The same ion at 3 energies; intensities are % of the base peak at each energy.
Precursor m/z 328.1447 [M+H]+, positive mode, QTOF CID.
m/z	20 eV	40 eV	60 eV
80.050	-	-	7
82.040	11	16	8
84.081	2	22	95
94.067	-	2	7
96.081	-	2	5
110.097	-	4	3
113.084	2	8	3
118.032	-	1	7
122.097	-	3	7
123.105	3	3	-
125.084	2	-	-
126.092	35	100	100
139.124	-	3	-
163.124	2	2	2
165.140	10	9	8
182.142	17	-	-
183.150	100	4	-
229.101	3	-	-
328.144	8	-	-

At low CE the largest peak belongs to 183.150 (C10H19N2O+); by high CE, 126.092 (C7H12NO+) is largest.
fragments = 183.150 C10H19N2O+; 165.140 C10H17N2+; 126.092 C7H12NO+; 84.081 C5H10N+; 82.040 C3H4N3+
formula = C13H21N5O3S
smiles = CC(=O)N(CC1CCCN1S(=O)(=O)c1cnnn1C)C1CC1
